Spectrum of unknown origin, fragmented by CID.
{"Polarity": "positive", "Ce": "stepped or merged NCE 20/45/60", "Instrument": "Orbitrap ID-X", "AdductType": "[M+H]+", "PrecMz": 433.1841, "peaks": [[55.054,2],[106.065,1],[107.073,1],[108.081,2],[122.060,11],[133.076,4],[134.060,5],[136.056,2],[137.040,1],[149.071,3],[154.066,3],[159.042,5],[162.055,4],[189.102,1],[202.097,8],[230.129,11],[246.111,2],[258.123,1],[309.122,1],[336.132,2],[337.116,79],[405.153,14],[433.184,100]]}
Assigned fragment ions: 405.153 C20H20F3N4O2+; 230.129 C13H16N3O+; 202.097 C11H12N3O+
m/z 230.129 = C13H16N3O+
Annotated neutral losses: C2H4 (ethylene) to 405.153
Neutral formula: C22H23F3N4O2
Putative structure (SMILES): Cc1cc(-c2nnc(C3CCC3)o2)c(C)n1CC(=O)NCc1ccccc1C(F)(F)F
